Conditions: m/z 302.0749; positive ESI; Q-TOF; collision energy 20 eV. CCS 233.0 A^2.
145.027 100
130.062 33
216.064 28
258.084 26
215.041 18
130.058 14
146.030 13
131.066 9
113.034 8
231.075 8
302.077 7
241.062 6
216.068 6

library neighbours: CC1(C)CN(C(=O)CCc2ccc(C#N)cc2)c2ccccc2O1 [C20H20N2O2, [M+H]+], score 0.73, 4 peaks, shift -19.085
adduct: [M+H]+
candidate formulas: C12H10F3N3O3 (+0.7 ppm), C7H11ClF3N7O (+3.5 ppm), C10H15F3NO4P (-4.8 ppm); 46 CHNOPSFCl formulas within 10 ppm
formula: C12H10F3N3O3
fragments: 258.084 C11H11F3N3O+; 216.064 C10H9F3NO+; 145.027 C7H4F3+; 130.062 C4H8N3O2+; 113.034 C4H5N2O2+
groups: amide, benzene ring, aryl fluoride
smiles: CC(NC(=O)Cc1cc(F)c(F)cc1F)c1noc(O)n1
